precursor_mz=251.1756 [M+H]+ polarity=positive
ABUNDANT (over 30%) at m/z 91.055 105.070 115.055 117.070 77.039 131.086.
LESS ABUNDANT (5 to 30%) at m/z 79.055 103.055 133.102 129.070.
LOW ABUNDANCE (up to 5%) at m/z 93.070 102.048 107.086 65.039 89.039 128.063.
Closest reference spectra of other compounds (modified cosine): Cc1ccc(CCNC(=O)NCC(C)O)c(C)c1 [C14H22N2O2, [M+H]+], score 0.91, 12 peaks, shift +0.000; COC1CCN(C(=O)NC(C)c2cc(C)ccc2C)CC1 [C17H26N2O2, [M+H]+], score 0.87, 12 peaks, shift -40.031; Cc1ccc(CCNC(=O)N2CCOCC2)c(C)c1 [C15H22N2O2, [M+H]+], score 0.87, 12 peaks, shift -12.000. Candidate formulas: C14H22N2O2 (+0.8 ppm), C7H22N8S (-2.0 ppm), C12H27O3P (-5.8 ppm), C13H27ClO2 (-6.5 ppm), C7H19FN8O (+6.9 ppm); 7 CHNOPSFCl formulas within 10 ppm. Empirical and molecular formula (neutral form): C14H22N2O2. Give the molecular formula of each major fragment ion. 117.070 C9H9+, 115.055 C9H7+, 105.070 C8H9+, 91.055 C7H7+, 77.039 C6H5+. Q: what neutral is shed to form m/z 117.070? C5H14N2O2. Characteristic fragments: 91.055 = benzyl/tropylium, 77.039 = phenyl. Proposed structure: Cc1cccc(C)c1C(C)NC(=O)NCC(C)O. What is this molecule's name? 1-[1-(2,6-dimethylphenyl)ethyl]-3-[(2R)-2-hydroxypropyl]urea. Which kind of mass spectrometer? Bruker timsTOF Pro 2. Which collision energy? 60 eV. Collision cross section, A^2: 156.7.
